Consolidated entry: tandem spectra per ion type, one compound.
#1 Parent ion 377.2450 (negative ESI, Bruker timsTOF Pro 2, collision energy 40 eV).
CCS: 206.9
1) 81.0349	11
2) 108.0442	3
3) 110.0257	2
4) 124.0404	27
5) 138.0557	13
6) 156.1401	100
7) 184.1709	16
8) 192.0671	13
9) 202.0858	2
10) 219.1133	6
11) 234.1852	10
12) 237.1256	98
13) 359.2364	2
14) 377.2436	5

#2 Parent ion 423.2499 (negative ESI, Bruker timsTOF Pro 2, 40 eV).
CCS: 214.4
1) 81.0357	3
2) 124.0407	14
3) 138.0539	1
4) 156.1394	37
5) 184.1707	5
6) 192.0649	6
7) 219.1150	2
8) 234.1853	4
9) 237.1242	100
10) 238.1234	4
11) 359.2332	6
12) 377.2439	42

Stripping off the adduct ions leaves 378.2523 from 377.2450 as [M-H]-; 378.2517 from 423.2499 as [M+HCOO]-.
formula: C21H34N2O4
fragments: from the [M-H]- precursor, 237.1256 C12H17N2O3-, 192.0671 C10H10NO3-, 184.1709 C11H22NO-, 156.1401 C9H18NO-, 124.0404 C6H6NO2-
smiles: CCC(CC(=O)N1CCC(O)(CNC(=O)c2occc2C)CC1)C(C)(C)C
